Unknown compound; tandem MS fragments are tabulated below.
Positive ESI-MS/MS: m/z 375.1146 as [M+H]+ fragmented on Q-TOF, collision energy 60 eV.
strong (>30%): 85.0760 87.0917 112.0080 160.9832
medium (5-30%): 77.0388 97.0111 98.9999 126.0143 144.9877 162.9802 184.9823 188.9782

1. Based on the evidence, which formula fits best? C16H23ClN2O4S
2. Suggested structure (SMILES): S(=O)(=O)(c1cc(Cl)c(C)cc1OCCC)N1CCN(C(C)=O)CC1
